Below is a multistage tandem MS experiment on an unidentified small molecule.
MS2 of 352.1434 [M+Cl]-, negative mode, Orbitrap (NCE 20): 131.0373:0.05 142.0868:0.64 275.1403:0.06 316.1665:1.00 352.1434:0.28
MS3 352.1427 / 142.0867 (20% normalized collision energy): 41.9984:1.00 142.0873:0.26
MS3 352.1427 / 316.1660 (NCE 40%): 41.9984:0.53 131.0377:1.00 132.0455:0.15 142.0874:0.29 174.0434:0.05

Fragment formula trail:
C17H23ClN3O3-, minus C10H11ClN2O gives C7H12NO2-
C17H23ClN3O3-, minus ClH gives C17H22N3O3-
formula: C17H23N3O3
smiles: Cc1noc(-c2ccccc2)c1NC(=O)NC(C)(C)C(C)(C)O
